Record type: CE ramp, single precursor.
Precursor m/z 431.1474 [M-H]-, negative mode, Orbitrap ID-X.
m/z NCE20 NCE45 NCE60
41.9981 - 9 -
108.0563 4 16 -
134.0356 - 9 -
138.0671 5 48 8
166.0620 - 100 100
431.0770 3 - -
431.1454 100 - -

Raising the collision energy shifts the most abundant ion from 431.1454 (C22H19N6O4-) to 166.0620 (C7H8N3O2-).
{"fragments": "166.0620 C7H8N3O2-; 138.0671 C6H8N3O-; 108.0563 C5H6N3-", "formula": "C22H20N6O4", "smiles": "Cc1cnc(NC(=O)c2cc(Oc3cnc(C(=O)N(C)C)nc3)c3cc(C)oc3c2)cn1"}
